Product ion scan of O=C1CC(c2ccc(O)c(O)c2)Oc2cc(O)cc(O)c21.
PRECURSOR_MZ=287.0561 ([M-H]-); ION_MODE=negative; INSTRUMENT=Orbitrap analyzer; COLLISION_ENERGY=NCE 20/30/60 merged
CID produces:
strong (>30%): 135.0450 [C8H7O2-] 151.0036 [C7H3O4-]
medium (5-30%): 65.0030 83.0136 107.0137 [C6H3O2-] 134.0371 [C8H6O2-] 287.0550 [C15H11O6-]
weak (<5%): 63.0237 [C5H3-] 125.0244 [C6H5O3-]
